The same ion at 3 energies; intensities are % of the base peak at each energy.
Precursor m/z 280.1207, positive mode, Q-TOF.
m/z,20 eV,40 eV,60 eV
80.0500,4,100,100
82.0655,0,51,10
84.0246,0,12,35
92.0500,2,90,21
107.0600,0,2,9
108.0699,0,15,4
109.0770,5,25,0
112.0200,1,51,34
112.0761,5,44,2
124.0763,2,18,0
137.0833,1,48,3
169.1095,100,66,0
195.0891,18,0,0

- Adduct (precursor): [M+H]+
- What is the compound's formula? C12H14FN5O2
- Proposed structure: COC1CN(C(=O)c2cc(F)c[nH]2)CC1c1c[nH]nn1
